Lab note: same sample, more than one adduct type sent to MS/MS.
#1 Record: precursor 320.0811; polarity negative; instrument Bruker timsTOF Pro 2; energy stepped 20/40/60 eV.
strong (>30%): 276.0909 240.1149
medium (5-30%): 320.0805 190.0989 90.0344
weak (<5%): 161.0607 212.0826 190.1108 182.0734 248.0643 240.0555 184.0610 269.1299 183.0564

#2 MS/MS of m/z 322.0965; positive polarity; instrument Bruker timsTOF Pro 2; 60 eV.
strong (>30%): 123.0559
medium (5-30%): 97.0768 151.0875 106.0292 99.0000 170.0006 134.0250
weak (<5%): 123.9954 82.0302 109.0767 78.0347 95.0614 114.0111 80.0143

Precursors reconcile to 321.0884 from 320.0811 as [M-H]-, 321.0892 from 322.0965 as [M+H]+.
{"formula": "C15H16ClN3O3", "fragments": "from the [M-H]- precursor, 276.0909 C14H15ClN3O-, 240.1149 C14H14N3O-, 90.0344 C6H4N-", "smiles": "n1(CC)nc(C)c(C(=O)Nc2ccc(Cl)c(C(=O)O)c2)c1C"}
